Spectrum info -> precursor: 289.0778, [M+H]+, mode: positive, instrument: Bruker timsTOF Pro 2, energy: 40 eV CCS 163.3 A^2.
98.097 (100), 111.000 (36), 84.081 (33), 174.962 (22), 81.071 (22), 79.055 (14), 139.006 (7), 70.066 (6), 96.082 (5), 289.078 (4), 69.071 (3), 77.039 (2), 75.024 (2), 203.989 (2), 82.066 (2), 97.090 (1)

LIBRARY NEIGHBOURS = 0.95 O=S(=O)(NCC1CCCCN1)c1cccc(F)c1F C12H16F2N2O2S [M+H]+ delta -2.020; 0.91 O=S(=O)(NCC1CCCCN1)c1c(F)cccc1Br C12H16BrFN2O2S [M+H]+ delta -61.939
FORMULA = C12H17ClN2O2S
PRECURSOR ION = C12H18ClN2O2S+
GROUPS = secondary amine, sulfonamide, benzene ring, piperidine, aryl chloride
NAME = 2-chloro-N-[(piperidin-2-yl)methyl]benzene-1-sulfonamide
SMILES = O=S(=O)(NCC1CCCCN1)c1ccccc1Cl
